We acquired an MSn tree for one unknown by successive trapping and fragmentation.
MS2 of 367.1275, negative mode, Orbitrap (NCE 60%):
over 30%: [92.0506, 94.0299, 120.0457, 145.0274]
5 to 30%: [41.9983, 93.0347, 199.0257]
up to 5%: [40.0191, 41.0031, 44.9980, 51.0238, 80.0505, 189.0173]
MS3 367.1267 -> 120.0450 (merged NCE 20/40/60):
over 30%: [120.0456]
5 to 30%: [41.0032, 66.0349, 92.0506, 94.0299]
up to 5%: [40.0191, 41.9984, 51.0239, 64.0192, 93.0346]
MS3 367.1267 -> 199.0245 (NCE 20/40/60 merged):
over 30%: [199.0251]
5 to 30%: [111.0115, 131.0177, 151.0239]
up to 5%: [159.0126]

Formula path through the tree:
C18H18F3N2O3- -(C11H12F3NO2)-> C7H6NO-
C18H18F3N2O3- -(C9H14NO2)-> C9H4F3NO-
Question: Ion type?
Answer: [M-H]-
Question: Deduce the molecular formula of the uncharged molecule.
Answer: C18H19F3N2O3
Question: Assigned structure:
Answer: COCCn1cc(C(=O)NC(C)c2cccc(C(F)(F)F)c2)ccc1=O
